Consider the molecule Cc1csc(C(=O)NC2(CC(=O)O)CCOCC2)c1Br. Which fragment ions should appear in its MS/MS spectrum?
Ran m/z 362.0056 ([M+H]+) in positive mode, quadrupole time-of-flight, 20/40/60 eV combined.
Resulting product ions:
ions = [(96.003, 7, "C5H4S+"), (125.060, 6, "C7H9O2+"), (202.917, 100, "C6H4BrOS+"), (219.943, 51, "C6H7BrNOS+"), (343.996, 12, "C13H15BrNO3S+"), (362.008, 5, "C13H17BrNO4S+")]
CCS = 166.5
